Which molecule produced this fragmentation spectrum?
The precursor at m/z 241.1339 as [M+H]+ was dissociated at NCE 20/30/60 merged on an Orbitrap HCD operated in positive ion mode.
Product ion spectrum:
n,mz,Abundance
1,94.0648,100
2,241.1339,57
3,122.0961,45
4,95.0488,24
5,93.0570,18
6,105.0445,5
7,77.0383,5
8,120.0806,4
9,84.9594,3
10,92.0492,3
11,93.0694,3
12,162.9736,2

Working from [M+H]+: M = 241.1339 - 1.0073 = 240.1266 Da.
5 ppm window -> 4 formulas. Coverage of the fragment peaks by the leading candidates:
C7H18ClFN6 +0.3 ppm, 32%
C15H16N2O +1.5 ppm, 97%
C12H17FN2O2 -3.3 ppm, 97%
C7H20N4O3S +4.2 ppm, 0%
Tied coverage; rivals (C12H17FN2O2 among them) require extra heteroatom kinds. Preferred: C15H16N2O, +1.5 ppm, RDBE 9.
Identify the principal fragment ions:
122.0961 C8H12N+, loss of C7H5NO
105.0445 C6H5N2+, loss of C9H12O
94.0648 C6H8N+, loss of C9H9NO
93.0570 C6H7N+, loss of C9H10NO
77.0383 C6H5+, loss of C9H12N2O; phenyl
Putative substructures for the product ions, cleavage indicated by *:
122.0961 *Nc1ccc(CC)cc1
94.0648 *Nc1ccccc1
93.0570 *Nc1ccccc1
77.0383 *c1ccccc1
Compound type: N-phenylureas
Compound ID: INH14; molecular formula C15H16N2O; SMILES O=C(Nc1ccccc1)Nc1ccc(CC)cc1
